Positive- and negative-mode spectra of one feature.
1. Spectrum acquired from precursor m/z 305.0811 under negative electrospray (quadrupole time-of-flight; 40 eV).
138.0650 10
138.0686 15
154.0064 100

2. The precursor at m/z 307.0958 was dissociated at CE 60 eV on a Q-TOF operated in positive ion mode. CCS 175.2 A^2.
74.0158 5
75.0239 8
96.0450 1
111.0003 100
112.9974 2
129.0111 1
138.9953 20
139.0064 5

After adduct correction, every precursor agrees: 306.0884 from 305.0811 as [M-H]-, 306.0885 from 307.0958 as [M+H]+.
Formula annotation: C14H15ClN4O2
Interpreted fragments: from the [M-H]- precursor, 154.0064 C7H5ClNO-
2D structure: c1ccc(C(=O)NCc2nnc(C3CCCO3)[nH]2)cc1Cl
